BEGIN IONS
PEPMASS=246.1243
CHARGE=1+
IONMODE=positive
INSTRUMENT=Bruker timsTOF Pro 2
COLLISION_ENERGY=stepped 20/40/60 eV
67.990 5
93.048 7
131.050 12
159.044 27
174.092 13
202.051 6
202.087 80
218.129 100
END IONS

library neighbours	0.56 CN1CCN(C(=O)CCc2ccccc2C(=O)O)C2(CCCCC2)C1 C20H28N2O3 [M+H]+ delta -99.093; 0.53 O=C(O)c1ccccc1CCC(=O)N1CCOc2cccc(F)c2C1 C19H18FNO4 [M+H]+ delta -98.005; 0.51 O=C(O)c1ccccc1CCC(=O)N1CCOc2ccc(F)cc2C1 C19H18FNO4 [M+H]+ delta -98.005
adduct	[M+H-H2O]+
candidate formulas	C10H18FN3O4 (-2.1 ppm), C13H17N3O3 (+2.3 ppm), C12H22ClNO3 (-4.7 ppm); 11 CHNOPSFCl formulas within 10 ppm
formula	C13H17N3O3
precursor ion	C13H16N3O2+
smiles	Cc1nccc(C(=O)N2CCCCCC2C(=O)O)n1
name	1-(2-methylpyrimidine-4-carbonyl)azepane-2-carboxylic acid
